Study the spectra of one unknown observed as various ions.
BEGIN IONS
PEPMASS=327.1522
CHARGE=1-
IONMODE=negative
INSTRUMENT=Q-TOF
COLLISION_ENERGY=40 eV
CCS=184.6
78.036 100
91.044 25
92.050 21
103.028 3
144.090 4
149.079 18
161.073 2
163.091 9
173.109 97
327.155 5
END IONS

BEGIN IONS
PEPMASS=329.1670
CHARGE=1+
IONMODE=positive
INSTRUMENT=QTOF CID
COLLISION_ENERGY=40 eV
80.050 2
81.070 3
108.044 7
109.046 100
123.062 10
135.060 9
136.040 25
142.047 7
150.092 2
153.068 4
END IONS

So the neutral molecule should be 328.1595 from 327.1522 as [M-H]-, 328.1597 from 329.1670 as [M+H]+.
Question: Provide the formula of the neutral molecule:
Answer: C19H21FN2O2
Question: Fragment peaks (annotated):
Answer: from the [M-H]- precursor, 173.109 C11H13N2-; 149.079 C10H10F-; 92.050 C6H6N-
Question: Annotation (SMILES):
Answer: CC1(Cc2ccc(F)cc2)CCCN1Cc1cncc(C(=O)O)c1
